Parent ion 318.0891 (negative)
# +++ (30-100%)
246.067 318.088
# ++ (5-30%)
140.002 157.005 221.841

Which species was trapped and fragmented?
[M-H]-
What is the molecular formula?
C17H18ClNO3
Deduce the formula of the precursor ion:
C17H17ClNO3-
Which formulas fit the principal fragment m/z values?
246.067 C14H13ClNO-; 140.002 C7H5ClO-
Sum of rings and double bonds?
9
Which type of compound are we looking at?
Benzoic acids and derivatives
Which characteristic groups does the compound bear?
carboxylic acid; secondary amine; benzene ring; aryl chloride
2D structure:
C(NCc1ccc(OCC)c(Cl)c1)c1ccc(C(=O)O)cc1
MS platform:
Orbitrap ID-X
Which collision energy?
merged NCE 20/30/60
